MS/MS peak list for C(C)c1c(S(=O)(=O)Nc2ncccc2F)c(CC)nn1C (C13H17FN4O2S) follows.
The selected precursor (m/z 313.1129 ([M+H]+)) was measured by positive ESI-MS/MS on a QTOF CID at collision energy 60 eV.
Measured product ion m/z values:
above 30% of base peak at m/z 109.077 121.077 122.085 137.108.
5-30% at m/z 70.066 82.065 94.066 107.061.
Collision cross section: 167.8
